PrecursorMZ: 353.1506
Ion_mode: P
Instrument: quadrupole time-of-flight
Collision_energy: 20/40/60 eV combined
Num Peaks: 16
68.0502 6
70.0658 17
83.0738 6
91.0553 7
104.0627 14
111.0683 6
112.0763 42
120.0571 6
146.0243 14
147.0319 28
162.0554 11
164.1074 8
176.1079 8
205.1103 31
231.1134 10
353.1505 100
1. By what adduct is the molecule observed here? [M+H]+
2. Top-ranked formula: C20H20N2O4
3. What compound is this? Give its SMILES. COc1cc(C#N)ccc1OCC(=O)N1CCC(Oc2ccccc2)C1
4. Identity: 3-methoxy-4-[2-oxo-2-(3-phenoxypyrrolidin-1-yl)ethoxy]benzonitrile
